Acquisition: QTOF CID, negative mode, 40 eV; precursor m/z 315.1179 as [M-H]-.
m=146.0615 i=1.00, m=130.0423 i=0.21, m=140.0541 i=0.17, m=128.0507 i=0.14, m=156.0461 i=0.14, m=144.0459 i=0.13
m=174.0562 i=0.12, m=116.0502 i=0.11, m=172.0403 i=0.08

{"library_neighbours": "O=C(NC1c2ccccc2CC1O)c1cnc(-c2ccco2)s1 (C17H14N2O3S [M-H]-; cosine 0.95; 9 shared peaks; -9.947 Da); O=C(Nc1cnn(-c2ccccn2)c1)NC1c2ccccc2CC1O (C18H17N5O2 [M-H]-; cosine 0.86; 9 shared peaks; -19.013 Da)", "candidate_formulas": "C17H20N2O2S (+2.0 ppm), C11H22F2N2O4S (-5.2 ppm), C8H19F2N6O3P (+8.7 ppm); 52 CHNOPSFCl formulas within 10 ppm", "formula": "C17H20N2O2S", "groups": "amide, alcohol, benzene ring, thiazole", "smiles": "c1nc(CC(C)C)sc1C(=O)NC1c2ccccc2CC1O"}
